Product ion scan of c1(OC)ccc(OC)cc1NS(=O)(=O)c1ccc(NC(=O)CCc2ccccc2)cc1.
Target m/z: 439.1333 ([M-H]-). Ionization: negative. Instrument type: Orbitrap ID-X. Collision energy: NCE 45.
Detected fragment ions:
strong (>30%): 223.101 409.088
medium (5-30%): 122.025 123.033 239.096 288.072 318.115 345.126
weak (<5%): 439.137
